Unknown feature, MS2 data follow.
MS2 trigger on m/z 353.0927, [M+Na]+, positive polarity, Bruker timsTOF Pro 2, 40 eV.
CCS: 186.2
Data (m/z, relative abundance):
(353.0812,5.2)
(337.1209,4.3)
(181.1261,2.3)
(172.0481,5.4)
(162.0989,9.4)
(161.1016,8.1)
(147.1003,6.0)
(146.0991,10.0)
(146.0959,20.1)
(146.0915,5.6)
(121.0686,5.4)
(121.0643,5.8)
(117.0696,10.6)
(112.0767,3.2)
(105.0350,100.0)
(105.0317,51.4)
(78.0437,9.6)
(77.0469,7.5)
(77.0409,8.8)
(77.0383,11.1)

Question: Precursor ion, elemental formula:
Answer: C17H18N2NaO3S+
Question: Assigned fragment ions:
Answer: 146.0959 C10H12N+, 121.0643 C8H9O+, 105.0350 C7H5O+, 105.0317 C5H6NaO+, 77.0383 C6H5+
Question: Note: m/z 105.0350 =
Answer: C7H5O+
Question: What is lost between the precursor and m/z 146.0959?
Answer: C7H6NNaO3S
Question: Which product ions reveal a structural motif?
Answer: 105.0350 = benzoyl, 77.0383 = phenyl
Question: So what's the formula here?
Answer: C17H18N2O3S
Question: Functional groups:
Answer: amide, benzene ring, piperidine, thiazole
Question: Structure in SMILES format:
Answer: C(=O)(c1ccc2c(c1)OCCO2)N1CCCCC1c1nccs1
Question: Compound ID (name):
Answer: 1-(2,3-dihydro-1,4-benzodioxine-6-carbonyl)-2-(1,3-thiazol-2-yl)piperidine
